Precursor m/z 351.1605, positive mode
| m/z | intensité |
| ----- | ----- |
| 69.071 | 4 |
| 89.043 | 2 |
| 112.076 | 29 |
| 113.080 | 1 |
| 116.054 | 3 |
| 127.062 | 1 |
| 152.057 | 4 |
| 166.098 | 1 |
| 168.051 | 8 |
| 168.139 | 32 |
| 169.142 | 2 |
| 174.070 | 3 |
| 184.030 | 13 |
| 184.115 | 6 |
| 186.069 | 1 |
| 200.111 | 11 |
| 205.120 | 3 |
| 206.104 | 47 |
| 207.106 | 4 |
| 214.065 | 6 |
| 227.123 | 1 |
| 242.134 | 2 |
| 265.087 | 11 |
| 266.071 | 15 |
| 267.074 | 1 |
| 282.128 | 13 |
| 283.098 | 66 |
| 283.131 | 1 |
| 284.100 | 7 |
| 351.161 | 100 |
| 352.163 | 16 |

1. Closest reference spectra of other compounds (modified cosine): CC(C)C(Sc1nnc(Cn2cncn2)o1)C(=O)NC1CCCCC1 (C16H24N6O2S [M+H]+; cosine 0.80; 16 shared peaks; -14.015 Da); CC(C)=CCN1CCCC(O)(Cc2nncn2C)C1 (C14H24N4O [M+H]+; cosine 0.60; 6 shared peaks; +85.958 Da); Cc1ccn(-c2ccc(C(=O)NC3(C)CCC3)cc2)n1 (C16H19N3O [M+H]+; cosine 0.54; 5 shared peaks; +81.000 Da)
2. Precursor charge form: [M+H]+
3. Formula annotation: C15H22N6O2S
4. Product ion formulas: 283.098 C10H15N6O2S+, 282.128 C13H20N3O2S+, 266.071 C10H12N5O2S+, 265.087 C10H13N6OS+, 200.111 C10H18NOS+, 184.030 C5H6N5OS+, 168.139 C10H18NO+, 112.076 C6H10NO+
5. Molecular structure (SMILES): CC(C)C(Sc1nnc(Cn2cncn2)o1)C(=O)NC1CCCC1
6. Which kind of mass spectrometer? Bruker timsTOF Pro 2
7. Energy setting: 20 eV
8. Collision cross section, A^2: 185.8
